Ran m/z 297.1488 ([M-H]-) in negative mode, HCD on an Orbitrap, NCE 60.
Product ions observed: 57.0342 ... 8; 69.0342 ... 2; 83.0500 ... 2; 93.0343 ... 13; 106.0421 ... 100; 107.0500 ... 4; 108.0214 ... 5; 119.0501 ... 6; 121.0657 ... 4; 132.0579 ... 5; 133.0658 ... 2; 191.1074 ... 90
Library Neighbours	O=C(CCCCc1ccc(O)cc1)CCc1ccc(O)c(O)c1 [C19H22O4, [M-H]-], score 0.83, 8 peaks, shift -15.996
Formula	C19H22O3
Class	Diarylheptanoids / Linear diarylheptanoids
Smiles	O=C(CCCCc1ccc(O)cc1)CCc1ccc(O)cc1
Name	Acerogenin G
